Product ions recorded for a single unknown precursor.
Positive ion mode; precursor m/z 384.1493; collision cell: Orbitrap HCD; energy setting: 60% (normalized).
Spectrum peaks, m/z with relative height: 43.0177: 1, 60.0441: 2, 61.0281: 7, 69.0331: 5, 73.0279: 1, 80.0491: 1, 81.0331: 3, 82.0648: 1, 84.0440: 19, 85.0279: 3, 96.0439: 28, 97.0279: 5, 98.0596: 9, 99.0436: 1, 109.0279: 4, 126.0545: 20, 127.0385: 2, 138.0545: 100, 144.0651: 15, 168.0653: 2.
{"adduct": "[M+H]+", "formula": "C14H25NO11", "smiles": "CC(=O)NC1C(O)OC(CO)C(OC2OC(CO)C(O)C(O)C2O)C1O", "name": "N-acetyllactosamine"}
